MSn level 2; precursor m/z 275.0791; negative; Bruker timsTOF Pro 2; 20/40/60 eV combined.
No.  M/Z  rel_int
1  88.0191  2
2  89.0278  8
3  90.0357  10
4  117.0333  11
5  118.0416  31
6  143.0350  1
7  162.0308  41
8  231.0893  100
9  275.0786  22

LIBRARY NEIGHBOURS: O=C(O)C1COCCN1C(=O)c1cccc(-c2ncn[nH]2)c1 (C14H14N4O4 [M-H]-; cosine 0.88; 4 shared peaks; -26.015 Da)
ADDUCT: [M-H]-
FORMULA: C12H12N4O4
PRECURSOR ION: C12H11N4O4-
FRAGMENTS: 231.0893 C11H11N4O2-, 118.0416 C6H4N3-
NEUTRAL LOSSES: CO2 (carbon dioxide) to 231.0893
SMILES: O=C(O)C1COCCN1C(=O)c1ccc2[nH]nnc2c1
